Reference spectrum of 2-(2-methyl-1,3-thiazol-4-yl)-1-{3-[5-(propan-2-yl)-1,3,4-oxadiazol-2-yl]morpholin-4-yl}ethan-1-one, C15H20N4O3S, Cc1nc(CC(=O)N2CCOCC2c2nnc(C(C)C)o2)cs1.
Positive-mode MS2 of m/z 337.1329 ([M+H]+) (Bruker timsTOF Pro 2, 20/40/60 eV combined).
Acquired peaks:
strong (>30%): 86.0603 [C4H8NO+] 112.0223 [C5H6NS+] 113.0716 [C5H9N2O+] 140.0173 [C6H6NOS+] 198.1245 [C9H16N3O2+] 337.1333 [C15H21N4O3S+]
medium (5-30%): 70.9953 225.0696 [C10H13N2O2S+] 250.0642
weak (<5%): 114.0180 142.0143 151.0335 [C7H7N2S+] 179.0280 [C8H7N2OS+]
Ion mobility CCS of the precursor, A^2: 176.6
